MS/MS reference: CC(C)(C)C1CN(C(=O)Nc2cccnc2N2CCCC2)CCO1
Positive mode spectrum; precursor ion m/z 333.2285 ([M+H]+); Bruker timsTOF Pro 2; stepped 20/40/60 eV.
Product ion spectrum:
120.057 <9> [C6H6N3+]
136.052 <9> [C6H6N3O+]
148.052 <33> [C7H6N3O+]
188.083 <7> [C10H10N3O+]
190.099 <100> [C10H12N3O+]
333.229 <39> [C18H29N4O2+]
